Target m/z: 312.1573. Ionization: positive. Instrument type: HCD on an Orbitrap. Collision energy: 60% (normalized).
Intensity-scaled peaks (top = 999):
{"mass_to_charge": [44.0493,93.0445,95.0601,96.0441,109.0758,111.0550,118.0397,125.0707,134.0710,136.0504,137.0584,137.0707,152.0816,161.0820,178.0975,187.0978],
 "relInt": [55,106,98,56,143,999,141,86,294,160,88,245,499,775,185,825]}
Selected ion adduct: [M+H]+. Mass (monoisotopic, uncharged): 311.1495. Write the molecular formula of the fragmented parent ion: C15H18N7O+. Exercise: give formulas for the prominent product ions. 187.0978 C10H11N4+; 161.0820 C8H9N4+; 152.0816 C7H10N3O+; 134.0710 C7H8N3+; 111.0550 C5H7N2O+. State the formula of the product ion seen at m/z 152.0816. C7H10N3O+. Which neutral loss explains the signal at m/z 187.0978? C5H7N3O. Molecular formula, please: C15H17N7O. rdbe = 11. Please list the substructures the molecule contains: methoxy; aniline nitrogen; piperazine; pyrazole; pyrimidine. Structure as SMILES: c1cc(N2CCN(c3cc(OC)ncn3)CC2)nc2ccnn12.
